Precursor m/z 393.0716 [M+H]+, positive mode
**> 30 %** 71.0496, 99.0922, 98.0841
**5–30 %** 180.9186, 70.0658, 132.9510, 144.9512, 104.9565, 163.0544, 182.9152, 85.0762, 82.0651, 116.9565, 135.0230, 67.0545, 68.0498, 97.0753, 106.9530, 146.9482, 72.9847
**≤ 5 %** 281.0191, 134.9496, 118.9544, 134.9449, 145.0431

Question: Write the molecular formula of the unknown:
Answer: C15H21ClN2O4S2
Question: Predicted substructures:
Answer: amide; sulfonamide; thiophene; aryl chloride
Question: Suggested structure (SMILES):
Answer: O=C(CC1CCCO1)N1CCCN(S(=O)(=O)c2ccc(Cl)s2)CC1
Question: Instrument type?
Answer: Bruker timsTOF Pro 2
Question: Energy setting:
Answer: 60 eV
Question: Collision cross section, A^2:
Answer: 183.4
